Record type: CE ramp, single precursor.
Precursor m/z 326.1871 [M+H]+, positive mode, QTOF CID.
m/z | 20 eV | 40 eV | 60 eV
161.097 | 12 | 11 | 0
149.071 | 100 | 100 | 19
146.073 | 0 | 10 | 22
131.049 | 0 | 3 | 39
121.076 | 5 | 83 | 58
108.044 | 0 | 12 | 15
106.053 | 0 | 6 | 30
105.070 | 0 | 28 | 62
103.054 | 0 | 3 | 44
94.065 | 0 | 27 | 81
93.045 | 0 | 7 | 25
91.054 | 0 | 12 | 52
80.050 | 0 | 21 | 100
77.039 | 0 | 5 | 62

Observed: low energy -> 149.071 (C8H9N2O+) base peak; high energy -> 80.050 (C5H6N+) base peak.
{"fragments": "161.097 C11H13O+, 149.071 C8H9N2O+, 146.073 C8H8N3+, 131.049 C9H7O+, 121.076 C7H9N2+, 106.053 C6H6N2+, 105.070 C8H9+, 103.054 C8H7+", "formula": "C19H23N3O2", "smiles": "COc1ccccc1C1(CNC(=O)c2cn(C)nc2C2CC2)CC1", "name": "3-cyclopropyl-N-{[1-(2-methoxyphenyl)cyclopropyl]methyl}-1-methyl-1H-pyrazole-4-carboxamide"}
